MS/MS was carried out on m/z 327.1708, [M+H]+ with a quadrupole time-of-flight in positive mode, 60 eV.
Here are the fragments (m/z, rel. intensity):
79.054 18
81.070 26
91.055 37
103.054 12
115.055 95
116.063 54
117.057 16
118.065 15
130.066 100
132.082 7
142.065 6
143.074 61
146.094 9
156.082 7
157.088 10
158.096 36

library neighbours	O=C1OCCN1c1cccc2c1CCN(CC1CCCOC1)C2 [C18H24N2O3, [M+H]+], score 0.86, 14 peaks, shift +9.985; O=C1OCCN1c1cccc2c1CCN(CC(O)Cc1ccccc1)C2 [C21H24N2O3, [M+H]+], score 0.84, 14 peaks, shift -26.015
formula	C19H22N2O3
fragments	143.074 C10H9N+; 130.066 C9H8N+; 116.063 C9H8+; 115.055 C9H7+; 91.055 C7H7+
diagnostic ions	91.055 = benzyl/tropylium
groups	amide; carbamate; benzene ring
smiles	O=C(C1CC=CCC1)N1CCc2c(cccc2N2CCOC2=O)C1
